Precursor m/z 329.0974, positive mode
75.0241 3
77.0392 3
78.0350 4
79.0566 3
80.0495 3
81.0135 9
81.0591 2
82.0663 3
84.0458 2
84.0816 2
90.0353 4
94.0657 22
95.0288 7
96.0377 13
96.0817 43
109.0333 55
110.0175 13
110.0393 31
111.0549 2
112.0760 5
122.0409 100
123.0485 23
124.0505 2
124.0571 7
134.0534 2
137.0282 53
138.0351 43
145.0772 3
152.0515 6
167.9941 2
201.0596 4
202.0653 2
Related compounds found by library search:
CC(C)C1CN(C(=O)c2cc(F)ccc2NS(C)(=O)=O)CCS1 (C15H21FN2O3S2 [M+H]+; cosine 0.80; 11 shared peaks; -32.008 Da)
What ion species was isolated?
[M+H]+
Which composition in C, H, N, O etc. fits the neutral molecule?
C14H17FN2O4S
Putative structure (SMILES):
CS(=O)(=O)Nc1ccc(F)cc1C(=O)N1CC(O)C2(CC2)C1
Name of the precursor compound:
N-(4-fluoro-2-{7-hydroxy-5-azaspiro[2.4]heptane-5-carbonyl}phenyl)methanesulfonamide
Instrument:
Bruker timsTOF Pro 2
Which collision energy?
60 eV
Collision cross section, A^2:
170.9
